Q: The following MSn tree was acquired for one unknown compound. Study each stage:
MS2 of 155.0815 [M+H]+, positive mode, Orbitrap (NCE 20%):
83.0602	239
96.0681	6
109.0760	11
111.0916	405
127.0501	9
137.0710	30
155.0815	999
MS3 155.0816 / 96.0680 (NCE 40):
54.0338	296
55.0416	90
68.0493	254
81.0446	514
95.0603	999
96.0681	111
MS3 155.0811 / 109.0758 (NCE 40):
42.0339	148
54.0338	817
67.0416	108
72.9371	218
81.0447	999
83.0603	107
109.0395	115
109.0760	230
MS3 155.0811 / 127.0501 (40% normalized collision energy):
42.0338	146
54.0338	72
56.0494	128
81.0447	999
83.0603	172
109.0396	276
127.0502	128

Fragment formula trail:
C7H11N2O2+, minus C2H3O2 gives C5H8N2+
C7H11N2O2+, minus CH2O2 gives C6H9N2+
C7H11N2O2+, minus C2H4 gives C5H7N2O2+
Based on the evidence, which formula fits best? C7H10N2O2. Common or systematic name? 5-ethyl-1-methyl-1H-pyrazole-4-carboxylic acid. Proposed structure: CCc1c(C(=O)O)cnn1C.
